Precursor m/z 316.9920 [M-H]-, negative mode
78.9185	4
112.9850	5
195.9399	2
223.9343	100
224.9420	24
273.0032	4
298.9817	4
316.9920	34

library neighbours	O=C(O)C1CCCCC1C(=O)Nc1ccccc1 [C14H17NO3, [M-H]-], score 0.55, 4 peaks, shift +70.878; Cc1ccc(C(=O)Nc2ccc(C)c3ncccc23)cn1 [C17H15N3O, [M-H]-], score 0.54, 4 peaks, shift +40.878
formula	C14H11BrN2O2
fragments	298.9817 C14H8BrN2O-, 273.0032 C13H10BrN2-, 224.9420 C8H4BrNO2-, 223.9343 C8H3BrNO2-, 78.9185 Br-
neutral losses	H2O (water) to 298.9817
class	Indoles and derivatives / Indolines
groups	lactam, alcohol, benzene ring, pyridine, aryl bromide
smiles	O=C1Nc2ccc(Br)cc2C1(O)Cc1ccccn1
instrument	Orbitrap ID-X
collision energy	20% (normalized)
